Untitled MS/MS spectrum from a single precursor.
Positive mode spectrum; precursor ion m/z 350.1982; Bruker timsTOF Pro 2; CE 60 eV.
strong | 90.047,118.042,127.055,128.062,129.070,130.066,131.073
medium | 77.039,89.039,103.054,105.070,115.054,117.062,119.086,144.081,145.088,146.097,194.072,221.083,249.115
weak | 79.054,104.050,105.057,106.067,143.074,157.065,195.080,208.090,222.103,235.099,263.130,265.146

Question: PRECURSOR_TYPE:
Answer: [M+H]+
Question: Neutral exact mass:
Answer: 349.1903
Question: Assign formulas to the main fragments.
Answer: 131.073 C9H9N+; 130.066 C9H8N+; 90.047 C7H6+
Question: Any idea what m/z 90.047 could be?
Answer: C7H6+
Question: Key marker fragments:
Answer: 77.039 = phenyl
Question: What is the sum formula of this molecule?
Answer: C20H23N5O
Question: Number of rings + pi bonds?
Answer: 12
Question: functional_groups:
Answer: amide; nitrile; benzene ring
Question: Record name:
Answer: 4-{[(4-cyano-5,6-diethylpyridazin-3-yl)amino]methyl}-N-cyclopropylbenzamide
Question: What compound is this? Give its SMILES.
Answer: CCc1nnc(NCc2ccc(C(=O)NC3CC3)cc2)c(C#N)c1CC
